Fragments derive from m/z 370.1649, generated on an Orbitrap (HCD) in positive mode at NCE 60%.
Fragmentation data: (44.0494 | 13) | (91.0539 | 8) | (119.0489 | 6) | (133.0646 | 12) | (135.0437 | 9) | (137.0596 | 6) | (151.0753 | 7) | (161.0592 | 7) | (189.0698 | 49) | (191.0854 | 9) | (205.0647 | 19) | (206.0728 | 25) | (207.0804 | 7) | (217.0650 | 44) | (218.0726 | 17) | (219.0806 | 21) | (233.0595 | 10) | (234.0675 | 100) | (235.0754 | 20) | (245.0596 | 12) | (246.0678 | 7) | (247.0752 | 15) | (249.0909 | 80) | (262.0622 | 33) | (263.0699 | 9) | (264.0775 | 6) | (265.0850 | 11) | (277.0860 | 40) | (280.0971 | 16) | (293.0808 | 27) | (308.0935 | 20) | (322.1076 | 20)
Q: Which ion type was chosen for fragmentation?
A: [M+H]+
Q: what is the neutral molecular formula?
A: C21H23NO5
Q: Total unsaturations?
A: 11
Q: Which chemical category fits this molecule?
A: Organoheterocyclic compounds > Benzazepines
Q: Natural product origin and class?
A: Alkaloids > Tyrosine alkaloids
Q: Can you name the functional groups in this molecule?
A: phenol, methoxy, tertiary amine, benzene ring
Q: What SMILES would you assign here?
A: COc1cc2c(cc1O)C1(OC)Cc3ccc4c(c3C1N(C)CC2)OCO4
Q: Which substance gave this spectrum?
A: Fumaritridine
Q: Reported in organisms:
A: Fumaria rostellata
